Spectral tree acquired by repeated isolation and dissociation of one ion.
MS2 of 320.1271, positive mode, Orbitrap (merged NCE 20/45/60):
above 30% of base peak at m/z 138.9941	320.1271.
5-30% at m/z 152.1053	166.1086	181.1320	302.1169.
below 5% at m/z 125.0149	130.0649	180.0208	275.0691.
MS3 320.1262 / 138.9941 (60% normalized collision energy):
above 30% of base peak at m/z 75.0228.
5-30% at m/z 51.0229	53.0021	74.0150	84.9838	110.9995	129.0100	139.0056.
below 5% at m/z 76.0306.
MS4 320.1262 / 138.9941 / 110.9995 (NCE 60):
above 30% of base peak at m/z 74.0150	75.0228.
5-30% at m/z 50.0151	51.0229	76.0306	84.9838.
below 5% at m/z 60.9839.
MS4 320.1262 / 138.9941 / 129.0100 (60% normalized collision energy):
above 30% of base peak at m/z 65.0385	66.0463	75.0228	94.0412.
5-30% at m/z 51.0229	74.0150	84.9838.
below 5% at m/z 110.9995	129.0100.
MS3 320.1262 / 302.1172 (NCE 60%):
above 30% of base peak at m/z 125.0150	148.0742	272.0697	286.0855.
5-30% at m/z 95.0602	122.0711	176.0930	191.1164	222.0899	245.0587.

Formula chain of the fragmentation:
C15H19ClN5O+, minus C8H15N5 gives C7H4ClO+, minus CO gives C6H4Cl+
C15H19ClN5O+, minus H2O gives C15H17ClN5+
adduct	[M+H]+
formula	C15H18ClN5O
smiles	CN(C)c1ncc(NC(=O)c2ccccc2Cl)c(N(C)C)n1
